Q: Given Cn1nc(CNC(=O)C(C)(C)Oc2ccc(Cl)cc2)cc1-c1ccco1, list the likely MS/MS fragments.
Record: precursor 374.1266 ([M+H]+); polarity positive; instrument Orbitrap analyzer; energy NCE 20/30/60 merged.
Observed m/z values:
161.0708 (1000) <C9H9N2O+>, 218.1288 (179) <C12H16N3O+>, 374.1261 (177) <C19H21ClN3O3+>, 246.1237 (73) <C13H16N3O2+>, 247.1314 (71), 176.0819 (42) <C9H10N3O+>, 189.1022 (29), 169.0415 (28) <C9H10ClO+>
